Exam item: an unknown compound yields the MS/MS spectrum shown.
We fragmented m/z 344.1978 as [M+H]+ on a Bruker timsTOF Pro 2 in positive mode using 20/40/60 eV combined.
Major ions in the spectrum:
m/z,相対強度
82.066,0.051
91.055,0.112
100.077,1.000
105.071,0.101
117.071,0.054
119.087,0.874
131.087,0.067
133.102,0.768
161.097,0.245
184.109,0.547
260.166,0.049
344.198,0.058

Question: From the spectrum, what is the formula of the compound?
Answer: C19H25N3O3
Question: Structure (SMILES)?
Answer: Cc1cc(C)cc(CCC(=O)N2CCOC(C)C2c2nc(C)no2)c1
